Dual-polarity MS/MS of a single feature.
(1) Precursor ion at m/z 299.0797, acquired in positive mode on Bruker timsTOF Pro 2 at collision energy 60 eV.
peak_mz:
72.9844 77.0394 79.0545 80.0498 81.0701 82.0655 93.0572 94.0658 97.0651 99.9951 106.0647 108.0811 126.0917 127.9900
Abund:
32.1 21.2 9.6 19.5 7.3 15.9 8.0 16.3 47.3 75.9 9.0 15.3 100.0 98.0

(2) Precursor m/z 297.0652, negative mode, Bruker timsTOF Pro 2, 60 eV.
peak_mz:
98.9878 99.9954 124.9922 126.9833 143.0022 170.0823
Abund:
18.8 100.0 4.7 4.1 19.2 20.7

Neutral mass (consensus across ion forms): 298.0724 from 299.0797 as [M+H]+, 298.0725 from 297.0652 as [M-H]-
MolecularFormula:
C13H15ClN2O4
Major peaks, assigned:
from the [M-H]- precursor, 170.0823 C8H12NO3-; 143.0022 C5H4ClN2O-; 124.9922 C5H2ClN2-; 99.9954 C4H3ClN-; 98.9878 C4H2ClN-
Best-matching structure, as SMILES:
O=C(c1cc(Cl)c[nH]1)N1CC2COCCC2(C(=O)O)C1
